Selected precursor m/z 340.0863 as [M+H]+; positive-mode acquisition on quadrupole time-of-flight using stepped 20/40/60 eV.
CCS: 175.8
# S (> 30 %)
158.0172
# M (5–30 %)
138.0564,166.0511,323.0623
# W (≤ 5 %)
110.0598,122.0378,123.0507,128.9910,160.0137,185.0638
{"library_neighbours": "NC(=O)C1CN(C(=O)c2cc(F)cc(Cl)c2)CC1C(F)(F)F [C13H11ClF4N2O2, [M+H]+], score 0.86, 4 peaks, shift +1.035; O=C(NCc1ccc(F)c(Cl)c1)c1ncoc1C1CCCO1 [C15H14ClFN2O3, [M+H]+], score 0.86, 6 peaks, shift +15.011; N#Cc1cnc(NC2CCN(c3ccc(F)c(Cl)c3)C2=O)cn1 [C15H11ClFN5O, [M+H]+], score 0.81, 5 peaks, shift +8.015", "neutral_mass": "339.0786", "formula": "C15H15ClFN3O3", "fragments": "323.0623 C15H13ClFN2O3+, 166.0511 C8H8NO3+, 158.0172 C7H6ClFN+", "smiles": "NC(=O)C1(NC(=O)C2CC(=O)N(c3ccc(Cl)c(F)c3)C2)CC1", "name": "N-(1-carbamoylcyclopropyl)-1-(4-chloro-3-fluorophenyl)-5-oxopyrrolidine-3-carboxamide"}
